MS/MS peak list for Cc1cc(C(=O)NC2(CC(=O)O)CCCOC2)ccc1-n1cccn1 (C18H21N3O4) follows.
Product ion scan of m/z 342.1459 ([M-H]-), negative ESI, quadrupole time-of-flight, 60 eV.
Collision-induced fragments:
strong (>30%): 157.0774 [C10H9N2-]
medium (5-30%): 115.0432 [C8H5N-] 116.0519 [C8H6N-] 130.0662 155.0610 [C10H7N2-]
weak (<5%): 241.0773
